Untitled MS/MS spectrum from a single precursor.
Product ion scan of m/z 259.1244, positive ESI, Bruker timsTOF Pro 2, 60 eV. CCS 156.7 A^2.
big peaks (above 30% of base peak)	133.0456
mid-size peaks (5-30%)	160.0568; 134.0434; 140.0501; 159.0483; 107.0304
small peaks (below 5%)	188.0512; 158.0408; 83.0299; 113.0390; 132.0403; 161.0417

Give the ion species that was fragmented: [M+H]+
What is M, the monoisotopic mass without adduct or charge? 258.1168
Proposed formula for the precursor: C15H16FN2O+
Determine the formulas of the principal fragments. 188.0512 C11H7FNO+, 160.0568 C10H7FN+, 159.0483 C10H6FN+, 158.0408 C10H5FN+
Looking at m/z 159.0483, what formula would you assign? C10H6FN+
Annotated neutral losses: C4H9N (pyrrolidine) to 188.0512
What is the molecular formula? C15H15FN2O
IHD? 9
Which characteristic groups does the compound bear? amide; benzene ring; pyrrolidine; aryl fluoride
Compound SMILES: O=C(c1c[nH]cc1-c1ccc(F)cc1)N1CCCC1
